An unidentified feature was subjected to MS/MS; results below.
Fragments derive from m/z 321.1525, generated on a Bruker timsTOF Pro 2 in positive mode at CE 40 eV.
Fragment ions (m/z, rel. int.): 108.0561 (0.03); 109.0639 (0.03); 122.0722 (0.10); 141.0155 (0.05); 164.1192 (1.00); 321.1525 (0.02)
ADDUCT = [M+H]+
NEUTRAL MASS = 320.1449
PRECURSOR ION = C16H19F2N4O+
FRAGMENTS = 141.0155 C7H3F2O+
FORMULA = C16H18F2N4O
RDBE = 9
GROUPS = amide; benzene ring; aryl fluoride
SMILES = O=C(NCCc1nnc2n1CCCCC2)c1cc(F)ccc1F
